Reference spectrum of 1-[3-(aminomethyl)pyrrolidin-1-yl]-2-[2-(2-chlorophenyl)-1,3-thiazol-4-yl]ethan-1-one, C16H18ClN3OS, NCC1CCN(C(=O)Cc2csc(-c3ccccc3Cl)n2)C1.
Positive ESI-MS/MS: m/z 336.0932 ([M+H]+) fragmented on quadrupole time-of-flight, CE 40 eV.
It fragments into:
84.0813 : 15.8
101.1079 : 11.7
138.0114 : 7.8
207.9989 : 100.0
235.9936 : 99.9
Ion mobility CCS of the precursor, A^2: 173.9
